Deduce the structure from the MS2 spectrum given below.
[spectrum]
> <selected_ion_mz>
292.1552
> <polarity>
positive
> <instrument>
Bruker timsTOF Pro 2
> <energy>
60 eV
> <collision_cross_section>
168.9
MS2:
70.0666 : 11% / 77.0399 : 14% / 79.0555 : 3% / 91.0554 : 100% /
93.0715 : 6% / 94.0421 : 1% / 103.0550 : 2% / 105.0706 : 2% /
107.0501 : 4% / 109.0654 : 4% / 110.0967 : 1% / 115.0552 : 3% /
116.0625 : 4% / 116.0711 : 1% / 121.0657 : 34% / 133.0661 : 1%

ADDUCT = [M+H]+
FORMULA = C16H21NO4
SMILES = CCC(Oc1cccc(C)c1)C(=O)N1CCCC1C(=O)O
